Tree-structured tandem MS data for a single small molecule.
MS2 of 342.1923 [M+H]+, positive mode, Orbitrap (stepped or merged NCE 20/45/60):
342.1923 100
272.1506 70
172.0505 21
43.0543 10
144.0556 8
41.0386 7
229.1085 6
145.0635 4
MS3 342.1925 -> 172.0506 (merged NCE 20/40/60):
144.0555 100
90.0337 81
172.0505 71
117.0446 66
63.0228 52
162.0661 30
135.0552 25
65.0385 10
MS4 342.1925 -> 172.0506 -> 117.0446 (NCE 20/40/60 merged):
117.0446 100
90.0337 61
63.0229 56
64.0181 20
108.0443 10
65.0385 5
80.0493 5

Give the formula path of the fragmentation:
C18H24N5O2+ -(C9H18N2O)-> C9H6N3O+ -(C2HNO)-> C7H5N2+
formula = C18H23N5O2
smiles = n1ccc(C(=O)N2CCCN(C(=O)C(C)C)CC2)cc1-n1ccnc1
